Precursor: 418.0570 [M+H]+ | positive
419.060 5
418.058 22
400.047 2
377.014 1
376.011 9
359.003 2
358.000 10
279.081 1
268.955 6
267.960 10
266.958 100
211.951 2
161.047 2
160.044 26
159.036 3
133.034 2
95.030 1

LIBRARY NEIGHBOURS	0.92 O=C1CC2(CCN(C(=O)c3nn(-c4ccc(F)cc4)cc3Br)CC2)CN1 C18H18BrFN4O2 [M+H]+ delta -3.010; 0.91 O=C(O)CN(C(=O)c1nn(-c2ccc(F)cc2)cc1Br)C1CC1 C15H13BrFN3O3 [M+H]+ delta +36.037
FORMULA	C19H17BrFN3O2
FRAGMENTS	358.000 C16H10BrFN3O+, 266.958 C10H5BrFN2O+, 160.044 C9H5FN2+
GROUPS	amide, benzene ring, pyrazole, aryl fluoride, aryl bromide
SMILES	CCCOc1ccccc1NC(=O)c1nn(-c2ccccc2F)cc1Br
INSTRUMENT	Bruker timsTOF Pro 2
COLLISION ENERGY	20/40/60 eV combined
CCS	202.8
